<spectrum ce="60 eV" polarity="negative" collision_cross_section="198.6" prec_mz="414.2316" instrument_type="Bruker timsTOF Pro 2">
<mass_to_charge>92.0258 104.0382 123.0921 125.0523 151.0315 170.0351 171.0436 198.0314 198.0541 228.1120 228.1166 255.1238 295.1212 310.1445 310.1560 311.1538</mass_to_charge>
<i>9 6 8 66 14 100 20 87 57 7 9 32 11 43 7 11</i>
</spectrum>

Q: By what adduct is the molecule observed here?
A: [M-H]-
Q: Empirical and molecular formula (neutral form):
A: C22H30FN5O2
Q: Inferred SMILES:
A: CC(C)Cn1cc(C(=O)Nc2cc(NC(=O)CN3CCCCC3C)ccc2F)cn1
